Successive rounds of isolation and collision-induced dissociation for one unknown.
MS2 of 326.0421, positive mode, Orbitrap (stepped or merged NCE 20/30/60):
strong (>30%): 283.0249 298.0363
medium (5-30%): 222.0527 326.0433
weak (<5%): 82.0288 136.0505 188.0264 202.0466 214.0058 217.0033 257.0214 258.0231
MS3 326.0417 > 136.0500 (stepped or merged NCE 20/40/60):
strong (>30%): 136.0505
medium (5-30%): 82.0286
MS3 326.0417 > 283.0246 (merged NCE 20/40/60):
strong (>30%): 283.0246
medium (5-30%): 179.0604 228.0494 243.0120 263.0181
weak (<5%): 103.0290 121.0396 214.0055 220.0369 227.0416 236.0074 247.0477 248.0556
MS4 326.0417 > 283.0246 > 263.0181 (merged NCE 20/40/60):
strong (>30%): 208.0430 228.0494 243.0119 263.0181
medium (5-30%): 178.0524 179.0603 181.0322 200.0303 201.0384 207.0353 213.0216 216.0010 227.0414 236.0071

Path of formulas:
C13H8ClF3N5+ -(HN3)-> C13H7ClF3N2+ -(FH)-> C13H6ClF2N2+
1. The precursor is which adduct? [M+H]+
2. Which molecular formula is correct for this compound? C13H7ClF3N5
3. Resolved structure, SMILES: FC(F)(F)c1cc(-c2cncc(-c3nn[nH]n3)c2)ccc1Cl
